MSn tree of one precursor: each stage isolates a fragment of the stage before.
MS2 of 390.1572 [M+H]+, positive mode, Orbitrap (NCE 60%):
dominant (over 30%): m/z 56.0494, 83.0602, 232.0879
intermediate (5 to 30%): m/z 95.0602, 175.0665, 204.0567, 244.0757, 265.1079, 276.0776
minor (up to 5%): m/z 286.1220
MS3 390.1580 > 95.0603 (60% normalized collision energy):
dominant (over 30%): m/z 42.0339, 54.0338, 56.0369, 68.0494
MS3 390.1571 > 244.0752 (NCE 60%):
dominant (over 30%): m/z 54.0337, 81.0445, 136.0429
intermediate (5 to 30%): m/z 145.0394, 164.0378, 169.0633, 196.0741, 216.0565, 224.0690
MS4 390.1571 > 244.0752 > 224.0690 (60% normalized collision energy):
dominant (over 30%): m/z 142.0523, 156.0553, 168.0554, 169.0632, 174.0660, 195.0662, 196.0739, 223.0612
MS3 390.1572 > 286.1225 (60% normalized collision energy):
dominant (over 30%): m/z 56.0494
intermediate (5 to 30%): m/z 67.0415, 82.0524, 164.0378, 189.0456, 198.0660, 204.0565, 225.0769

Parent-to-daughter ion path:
C18H21FN5O4+ -(C13H14FN3O4)-> C5H7N2+
Give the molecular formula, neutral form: C18H20FN5O4
How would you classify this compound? Diazanaphthalenes / Naphthyridines
Molecular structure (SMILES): CON=C1CN(c2nc3c(cc2F)c(=O)c(C(=O)O)cn3C2CC2)CC1CN
Structure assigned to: Gemifloxacin
